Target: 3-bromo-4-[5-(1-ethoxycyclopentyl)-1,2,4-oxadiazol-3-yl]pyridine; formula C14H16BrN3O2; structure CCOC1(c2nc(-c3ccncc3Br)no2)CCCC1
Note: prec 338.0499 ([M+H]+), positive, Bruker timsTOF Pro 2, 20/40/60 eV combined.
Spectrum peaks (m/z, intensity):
338.050 100
225.961 24
198.951 26
182.955 55
85.065 32
Ion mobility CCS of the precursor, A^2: 175.4
